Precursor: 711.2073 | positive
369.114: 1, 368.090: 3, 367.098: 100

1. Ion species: [2M+Na]+
2. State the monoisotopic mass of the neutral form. 344.1085
3. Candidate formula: C17H14F2N4O2
4. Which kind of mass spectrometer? Bruker timsTOF Pro 2
5. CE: 20/40/60 eV combined
6. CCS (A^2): 265.8
